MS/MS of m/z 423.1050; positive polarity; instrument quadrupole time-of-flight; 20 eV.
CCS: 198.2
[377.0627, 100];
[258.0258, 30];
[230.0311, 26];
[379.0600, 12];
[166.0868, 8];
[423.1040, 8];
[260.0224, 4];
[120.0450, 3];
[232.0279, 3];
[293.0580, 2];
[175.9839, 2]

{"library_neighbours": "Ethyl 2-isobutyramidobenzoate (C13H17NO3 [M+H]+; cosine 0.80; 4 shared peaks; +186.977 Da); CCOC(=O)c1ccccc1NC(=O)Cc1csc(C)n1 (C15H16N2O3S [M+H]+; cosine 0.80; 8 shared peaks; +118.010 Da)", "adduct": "[M+H]+", "formula": "C19H22N2O5S2", "neutral_losses": "C2H6O (ethanol) to 377.0627", "smiles": "CCOC(=O)c1ccccc1NC(=O)C1CCCN(S(=O)(=O)c2cccs2)C1"}
